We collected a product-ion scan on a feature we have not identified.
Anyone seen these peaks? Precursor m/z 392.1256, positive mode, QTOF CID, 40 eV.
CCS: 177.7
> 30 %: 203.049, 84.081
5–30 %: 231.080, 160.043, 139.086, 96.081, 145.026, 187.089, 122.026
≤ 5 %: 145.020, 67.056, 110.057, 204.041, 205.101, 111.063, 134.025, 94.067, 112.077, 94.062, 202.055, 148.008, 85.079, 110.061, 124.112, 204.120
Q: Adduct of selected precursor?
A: [M+H]+
Q: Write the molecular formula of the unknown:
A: C16H20F3N3O3S
Q: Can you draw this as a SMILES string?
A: O=C(NCc1c(F)cc(F)cc1F)N1CCC(N2CCCS2(=O)=O)CC1
